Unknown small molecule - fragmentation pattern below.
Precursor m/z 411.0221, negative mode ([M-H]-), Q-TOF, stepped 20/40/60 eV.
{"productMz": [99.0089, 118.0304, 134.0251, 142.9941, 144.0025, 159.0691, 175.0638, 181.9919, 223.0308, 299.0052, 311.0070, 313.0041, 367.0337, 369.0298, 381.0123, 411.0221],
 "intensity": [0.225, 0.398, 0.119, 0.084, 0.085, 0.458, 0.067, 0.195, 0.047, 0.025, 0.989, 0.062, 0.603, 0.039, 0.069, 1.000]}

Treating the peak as [M-H]- leaves a neutral of 411.0221 + 1.0073 = 412.0294 Da.
Of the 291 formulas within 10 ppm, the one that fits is C17H14ClFN2O5S (-0.5 ppm, RDBE 11).
Peak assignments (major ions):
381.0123 C16H11ClFN2O4S-, loss of formaldehyde (CH2O)
367.0337 C16H13ClFN2O3S-, loss of carbon dioxide (CO2)
311.0070 C13H9ClFN2O2S-, loss of C4H4O3
181.9919 C7H4NO3S-, loss of C10H9ClFNO2
144.0025 C6H4ClFN-, loss of C11H9NO5S
118.0304 C7H4NO-, loss of C10H9ClFNO4S
99.0089 C4H3O3-, loss of C13H10ClFN2O2S
Name: 1-{4-[(3-chloro-2-fluorophenyl)sulfamoyl]phenyl}-5-oxopyrrolidine-3-carboxylic acid; Formula: C17H14ClFN2O5S; SMILES: Fc1c(Cl)cccc1NS(=O)(=O)c1ccc(N2CC(C(=O)O)CC2=O)cc1
